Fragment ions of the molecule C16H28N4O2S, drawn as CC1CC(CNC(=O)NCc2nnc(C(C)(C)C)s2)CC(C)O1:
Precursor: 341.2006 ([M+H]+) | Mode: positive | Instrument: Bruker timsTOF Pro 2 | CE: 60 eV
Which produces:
77.0394: 8 <C6H5+>
79.0548: 3 <C6H7+>
87.0017: 38 <C2H3N2S+>
91.0548: 7 <C7H7+>
93.0706: 6 <C7H9+>
97.0113: 2
99.0271: 3
111.0269: 2
112.0353: 4
127.0587: 4
128.0412: 3 <C5H8N2S+>
143.0646: 100 <C6H11N2S+>
CCS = 193.3
